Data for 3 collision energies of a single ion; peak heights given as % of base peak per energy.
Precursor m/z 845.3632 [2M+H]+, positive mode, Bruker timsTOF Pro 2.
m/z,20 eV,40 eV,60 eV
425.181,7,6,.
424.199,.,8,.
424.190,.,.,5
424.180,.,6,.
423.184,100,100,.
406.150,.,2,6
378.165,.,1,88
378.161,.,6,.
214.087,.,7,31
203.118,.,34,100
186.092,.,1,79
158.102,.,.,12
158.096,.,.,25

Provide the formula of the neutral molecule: C23H26N4O2S
Structure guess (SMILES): C1CCCCc2c1sc(NC(=O)CN1c3ccccc3C(C(N)=O)CC1C)c2C#N
